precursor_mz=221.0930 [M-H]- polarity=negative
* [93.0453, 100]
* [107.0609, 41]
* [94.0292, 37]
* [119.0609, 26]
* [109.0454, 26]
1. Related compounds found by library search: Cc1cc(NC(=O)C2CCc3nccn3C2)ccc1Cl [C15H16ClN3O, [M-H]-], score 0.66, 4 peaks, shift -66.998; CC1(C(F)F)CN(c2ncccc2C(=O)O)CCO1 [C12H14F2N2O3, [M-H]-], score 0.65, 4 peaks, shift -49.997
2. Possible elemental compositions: C9H16F2N2S (+0.2 ppm), C11H14N2O3 (-0.7 ppm), C6H15ClN6O (+3.1 ppm)
3. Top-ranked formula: C11H14N2O3
4. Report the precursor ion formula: C11H13N2O3-
5. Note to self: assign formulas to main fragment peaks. 119.0609 C7H7N2-, 107.0609 C6H7N2-, 94.0292 C5H4NO-, 93.0453 C5H5N2-
6. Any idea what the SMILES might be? O=C(O)c1ccnc(N2CCCC2CO)c1
7. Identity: 2-[2-(hydroxymethyl)pyrrolidin-1-yl]pyridine-4-carboxylic acid
8. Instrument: Orbitrap ID-X
9. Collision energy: NCE 60
